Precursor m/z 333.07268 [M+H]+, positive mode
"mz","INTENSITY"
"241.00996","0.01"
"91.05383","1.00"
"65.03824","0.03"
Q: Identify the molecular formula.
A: C16H16N2O2S2
Q: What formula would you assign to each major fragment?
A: 91.05383 C7H7+
Q: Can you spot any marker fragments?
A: 91.05383 = benzyl/tropylium
Q: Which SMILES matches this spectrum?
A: CN(Cc1ccccc1)c1nc2c(S(C)(=O)=O)cccc2s1
Q: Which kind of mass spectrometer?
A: Orbitrap ID-X
Q: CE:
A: NCE 60
